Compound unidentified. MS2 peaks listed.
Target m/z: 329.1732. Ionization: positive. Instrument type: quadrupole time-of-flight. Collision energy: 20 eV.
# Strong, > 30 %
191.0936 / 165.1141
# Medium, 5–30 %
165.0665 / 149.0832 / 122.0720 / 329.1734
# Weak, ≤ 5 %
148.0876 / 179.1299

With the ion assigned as [M+H]+, the free molecule has mass 329.1732 - 1.0073 = 328.1659.
Elemental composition C16H20N6O2 (+3.5 ppm, RDBE 10), picked from 41 formulas within 10 ppm.
So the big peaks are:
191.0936 C9H11N4O+, loss of C7H10N2O
165.1141 C8H13N4+, loss of C8H8N2O2
165.0665 C8H9N2O2+, loss of C8H12N4
149.0832 C7H9N4+, loss of C9H12N2O2
122.0720 C6H8N3+, loss of C10H13N3O2
The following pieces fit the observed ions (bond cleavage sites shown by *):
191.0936 *C(=O)N1CCN(c2ncccn2)CC1
165.1141 *N1CCN(c2ncccn2)CC1
165.0665 *C(=O)Nc1cc(C)cnc1OC
The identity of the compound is COc1ncc(C)cc1NC(=O)N1CCN(c2ncccn2)CC1, formula C16H20N6O2.
